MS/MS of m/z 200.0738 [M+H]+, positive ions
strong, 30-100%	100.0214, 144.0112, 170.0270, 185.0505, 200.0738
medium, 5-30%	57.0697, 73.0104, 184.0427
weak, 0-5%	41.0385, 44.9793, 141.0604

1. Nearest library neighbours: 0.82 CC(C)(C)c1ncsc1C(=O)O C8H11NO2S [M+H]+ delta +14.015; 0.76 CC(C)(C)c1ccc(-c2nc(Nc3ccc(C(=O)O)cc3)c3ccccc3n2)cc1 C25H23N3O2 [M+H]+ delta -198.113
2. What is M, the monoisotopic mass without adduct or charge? 199.0667
3. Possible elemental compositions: C9H13NO2S (-0.9 ppm), C7H7F2N5 (-2.2 ppm), C4H14ClN5S (+3.4 ppm), C6H11F2NO4 (+4.6 ppm)
4. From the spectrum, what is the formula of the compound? C9H13NO2S
5. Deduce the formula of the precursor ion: C9H14NO2S+
6. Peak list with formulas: 185.0505 C8H11NO2S+, 144.0112 C5H6NO2S+, 100.0214 C4H6NS+
7. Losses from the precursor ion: CH3 (a methyl radical) to 185.0505, C4H8 (butene) to 144.0112
8. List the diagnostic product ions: 57.0697 = butyl cation
9. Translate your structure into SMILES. CC(C)(C)c1nc(C)c(C(=O)O)s1
10. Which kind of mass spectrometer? Orbitrap ID-X
11. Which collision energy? NCE 45
